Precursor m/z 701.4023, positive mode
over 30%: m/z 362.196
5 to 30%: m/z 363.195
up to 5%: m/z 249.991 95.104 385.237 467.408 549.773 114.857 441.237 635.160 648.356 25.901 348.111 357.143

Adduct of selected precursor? [2M+Na]+
Neutral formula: C19H25N5O
Formula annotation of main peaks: 362.196 C19H25N5NaO+
Instrument: Bruker timsTOF Pro 2
Collision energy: 20/40/60 eV combined
Collision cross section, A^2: 274.0
